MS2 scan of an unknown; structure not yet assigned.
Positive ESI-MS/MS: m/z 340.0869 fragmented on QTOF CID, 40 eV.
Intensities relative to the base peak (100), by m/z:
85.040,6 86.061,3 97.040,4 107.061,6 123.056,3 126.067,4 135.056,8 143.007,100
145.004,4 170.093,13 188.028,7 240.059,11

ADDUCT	[M+H]+
FORMULA	C15H15ClFN3O3
SMILES	O=C(Cc1ccc(F)cc1Cl)NC1COCC1Oc1cn[nH]c1
